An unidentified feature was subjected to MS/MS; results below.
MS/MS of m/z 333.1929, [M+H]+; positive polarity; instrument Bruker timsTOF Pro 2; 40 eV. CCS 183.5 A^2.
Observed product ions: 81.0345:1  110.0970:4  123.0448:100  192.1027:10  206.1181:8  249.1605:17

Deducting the [M+H]+ adduct from the precursor gives 333.1929 - 1.0073 = 332.1856 Da.
Exam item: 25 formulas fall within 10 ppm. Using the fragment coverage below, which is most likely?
C10H24N10OS +0.3 ppm, 100%
C17H24N4O3 +2.4 ppm, 100%
C12H25ClN8O +4.9 ppm, 100%
Tied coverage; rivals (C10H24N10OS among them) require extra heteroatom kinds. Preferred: C17H24N4O3, +2.4 ppm, RDBE 8.
Main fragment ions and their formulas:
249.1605 C14H21N2O2+, loss of C3H4N2O
206.1181 C12H16NO2+, loss of C5H9N3O
192.1027 C11H14NO2+, loss of C6H11N3O
123.0448 C7H7O2+, loss of C10H18N4O
110.0970 C7H12N+, loss of C10H13N3O3
Proposed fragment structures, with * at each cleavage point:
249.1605 *C(C)N1CCC(NC(=O)c2cc(C)oc2C)CC1
206.1181 *CCC(CC*)NC(=O)c1cc(C)oc1C
123.0448 *C(=O)c1cc(C)oc1C
110.0970 *C1CCN(C(*)C)CC1
Spectrum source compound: Cc1cc(C(=O)NC2CCN(C(C)c3nnc(C)o3)CC2)c(C)o1, C17H24N4O3.
